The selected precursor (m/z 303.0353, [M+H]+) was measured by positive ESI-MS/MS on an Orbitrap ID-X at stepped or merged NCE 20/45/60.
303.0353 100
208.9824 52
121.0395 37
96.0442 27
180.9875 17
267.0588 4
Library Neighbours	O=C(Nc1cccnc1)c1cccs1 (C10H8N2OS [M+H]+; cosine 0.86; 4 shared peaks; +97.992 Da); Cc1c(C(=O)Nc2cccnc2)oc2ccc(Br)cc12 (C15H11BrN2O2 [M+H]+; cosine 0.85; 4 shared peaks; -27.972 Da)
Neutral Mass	302.0281
Formula	C15H11ClN2OS
Fragments	267.0588 C15H11N2OS+, 208.9824 C10H6ClOS+, 180.9875 C9H6ClS+, 121.0395 C6H5N2O+
Smiles	Cc1ccc2c(Cl)c(C(=O)Nc3cccnc3)sc2c1
